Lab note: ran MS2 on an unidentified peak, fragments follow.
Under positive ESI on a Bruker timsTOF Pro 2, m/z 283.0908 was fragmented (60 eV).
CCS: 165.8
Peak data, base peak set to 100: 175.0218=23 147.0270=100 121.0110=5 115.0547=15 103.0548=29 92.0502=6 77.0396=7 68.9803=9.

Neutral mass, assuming [M+H]+: 283.0908 - 1.0073 = 282.0835 Da.
10 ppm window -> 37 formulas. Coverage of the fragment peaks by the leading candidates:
C13H15FN2O2S -1.1 ppm, 100%
C16H14N2OS +3.0 ppm, 100%
C9H11FN8S +8.4 ppm, 100%
C13H18N2OS2 -9.0 ppm, 100%
No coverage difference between C16H14N2OS and C9H11FN8S was observed; formula = C16H14N2OS (+3.0 ppm, RDBE 11).
Top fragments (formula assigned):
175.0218 C10H7OS+, loss of C6H8N2
147.0270 C9H7S+, loss of C7H8N2O
92.0502 C6H6N+, loss of C10H9NOS
77.0396 C6H5+, loss of C10H10N2OS; phenyl
Substructures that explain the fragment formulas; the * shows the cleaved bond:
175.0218 *C(=O)c1sc2ccccc2c1C
147.0270 *c1sc2ccccc2c1C
92.0502 *c1cc(C)ccn1
Correct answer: Cc1ccnc(NC(=O)c2sc3ccccc3c2C)c1 with formula C16H14N2OS
